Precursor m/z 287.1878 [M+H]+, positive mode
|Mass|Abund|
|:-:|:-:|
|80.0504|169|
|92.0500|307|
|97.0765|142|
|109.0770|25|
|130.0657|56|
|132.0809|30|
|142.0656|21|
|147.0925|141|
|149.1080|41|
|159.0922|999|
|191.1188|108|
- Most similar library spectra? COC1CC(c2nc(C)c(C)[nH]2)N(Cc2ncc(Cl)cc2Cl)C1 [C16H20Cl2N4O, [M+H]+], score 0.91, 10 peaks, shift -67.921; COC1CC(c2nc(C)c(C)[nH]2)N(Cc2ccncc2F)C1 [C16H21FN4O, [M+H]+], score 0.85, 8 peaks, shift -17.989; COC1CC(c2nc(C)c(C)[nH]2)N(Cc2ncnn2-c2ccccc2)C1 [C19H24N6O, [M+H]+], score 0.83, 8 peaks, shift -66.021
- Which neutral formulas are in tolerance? C14H27N2O2P (-1.7 ppm), C16H22N4O (+4.1 ppm), C16H30S2 (+5.7 ppm), C15H26O5 (+8.7 ppm); 11 CHNOPSFCl formulas within 10 ppm
- What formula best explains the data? C16H22N4O
- What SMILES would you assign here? COC1CC(c2nc(C)c(C)[nH]2)N(Cc2ccccn2)C1
- Which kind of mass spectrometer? Bruker timsTOF Pro 2
- Which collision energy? 40 eV
